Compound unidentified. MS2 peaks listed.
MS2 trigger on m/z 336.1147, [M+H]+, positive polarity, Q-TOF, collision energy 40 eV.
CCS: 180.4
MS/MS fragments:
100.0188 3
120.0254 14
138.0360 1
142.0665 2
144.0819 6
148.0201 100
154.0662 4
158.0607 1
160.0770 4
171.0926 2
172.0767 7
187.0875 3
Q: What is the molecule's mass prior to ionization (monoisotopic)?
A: 335.1070
Q: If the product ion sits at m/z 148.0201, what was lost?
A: C11H12N2O
Q: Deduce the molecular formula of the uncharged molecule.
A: C19H14FN3O2
Q: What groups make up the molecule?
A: amide; lactam; nitrile; benzene ring; pyrrolidine; aryl fluoride
Q: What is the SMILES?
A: C1CN(C(=O)c2ccc(F)c(C#N)c2)CC12C(=O)Nc1ccccc12
